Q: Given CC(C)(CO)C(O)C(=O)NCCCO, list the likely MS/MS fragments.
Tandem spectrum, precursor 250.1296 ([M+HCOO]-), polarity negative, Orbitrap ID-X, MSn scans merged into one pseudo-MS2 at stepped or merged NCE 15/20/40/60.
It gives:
(44.0139 12) "CH2NO-", (44.9977 10),
(55.0186 14) "C3H3O-", (71.0499 37) "C4H7O-",
(72.0451 27) "C3H6NO-", (74.0608 22) "C3H8NO-",
(102.0557 44) "C4H8NO2-", (204.1232 100) "C9H18NO4-"
